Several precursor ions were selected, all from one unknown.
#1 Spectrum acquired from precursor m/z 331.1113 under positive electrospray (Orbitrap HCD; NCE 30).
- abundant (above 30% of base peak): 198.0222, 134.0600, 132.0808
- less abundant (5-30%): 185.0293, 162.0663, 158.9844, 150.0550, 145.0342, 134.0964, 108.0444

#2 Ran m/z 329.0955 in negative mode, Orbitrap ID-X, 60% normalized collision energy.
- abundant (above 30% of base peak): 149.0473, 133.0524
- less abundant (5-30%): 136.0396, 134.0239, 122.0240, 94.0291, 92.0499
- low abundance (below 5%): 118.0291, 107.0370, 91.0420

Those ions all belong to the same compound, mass 330.1040 from 331.1113 as [M+H]+; 330.1028 from 329.0955 as [M-H]-.
Formula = C17H18N2O3S
Fragments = from the [M+H]+ precursor, 198.0222 C8H8NO3S+, 134.0964 C9H12N+, 134.0600 C8H8NO+, 132.0808 C9H10N+
Smiles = CC(=O)Nc1ccc(S(=O)(=O)N2CCc3ccccc3C2)cc1
